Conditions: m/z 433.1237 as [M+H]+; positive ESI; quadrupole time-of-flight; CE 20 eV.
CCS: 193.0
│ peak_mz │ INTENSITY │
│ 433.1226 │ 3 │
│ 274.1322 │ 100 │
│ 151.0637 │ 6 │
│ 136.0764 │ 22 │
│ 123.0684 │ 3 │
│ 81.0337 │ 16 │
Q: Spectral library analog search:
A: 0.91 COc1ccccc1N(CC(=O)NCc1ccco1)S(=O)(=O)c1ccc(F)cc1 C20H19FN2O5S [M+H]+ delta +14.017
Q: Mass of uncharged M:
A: 432.1155
Q: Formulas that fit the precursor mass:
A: C19H15F3N6O3 (+1.5 ppm), C11H25ClF4N6OS2 (+1.9 ppm), C21H21FN2O5S (+2.1 ppm); 278 CHNOPSFCl formulas within 10 ppm
Q: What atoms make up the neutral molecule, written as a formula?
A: C21H21FN2O5S
Q: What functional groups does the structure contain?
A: amide; methoxy; aniline nitrogen; sulfonamide; benzene ring; furan; aryl fluoride
Q: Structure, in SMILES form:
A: COc1ccccc1N(CC(=O)N(C)Cc1ccco1)S(=O)(=O)c1ccc(F)cc1
